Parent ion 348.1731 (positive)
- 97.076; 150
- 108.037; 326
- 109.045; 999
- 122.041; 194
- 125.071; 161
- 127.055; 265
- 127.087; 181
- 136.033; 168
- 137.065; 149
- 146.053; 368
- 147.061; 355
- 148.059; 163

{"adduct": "[M+H]+", "candidate_formulas": "C11H22FN9OS (+1.8 ppm), C10H27ClFN7OS (-3.5 ppm), C18H22FN3O3 (+3.8 ppm), C14H26F4NO2P (+6.0 ppm), C13H25N5O4S (+8.9 ppm); 52 CHNOPSFCl formulas within 10 ppm", "formula": "C18H22FN3O3", "groups": "amide, alcohol, benzene ring, pyrrolidine, pyrazole, aryl fluoride", "smiles": "Cc1nn(C)c(C)c1OCC(=O)N1CC(O)CC1c1ccc(F)cc1", "instrument": "Bruker timsTOF Pro 2", "collision_energy": "60 eV", "ccs": "182.9"}
